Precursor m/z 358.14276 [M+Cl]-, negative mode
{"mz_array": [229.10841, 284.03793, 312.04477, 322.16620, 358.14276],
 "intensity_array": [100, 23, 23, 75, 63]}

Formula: C18H21N5O
Neutral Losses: ClH (hydrogen chloride) to 322.16620
Smiles: c1cccc(NC(=O)NC(CC(C)C)c2nnc3ccccn23)c1
Instrument: Orbitrap ID-X
Collision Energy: NCE 20
